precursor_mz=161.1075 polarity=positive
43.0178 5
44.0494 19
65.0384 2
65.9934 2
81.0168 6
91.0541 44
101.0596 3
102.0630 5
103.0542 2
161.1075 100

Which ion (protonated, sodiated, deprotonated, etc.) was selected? [M+H]+. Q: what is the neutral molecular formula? C10H12N2. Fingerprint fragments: 91.0541 = benzyl/tropylium. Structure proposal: N1CCN=C1Cc1ccccc1. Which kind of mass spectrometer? Orbitrap ID-X. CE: merged NCE 20/60.
